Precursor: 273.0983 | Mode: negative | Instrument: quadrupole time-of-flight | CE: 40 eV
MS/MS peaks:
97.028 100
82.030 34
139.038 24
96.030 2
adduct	[M-H]-
formula	C13H14N4O3
smiles	Cc1cc(NC(=O)NCc2cccc(C(N)=O)c2)no1
name	3-({[(5-methyl-1,2-oxazol-3-yl)carbamoyl]amino}methyl)benzamide
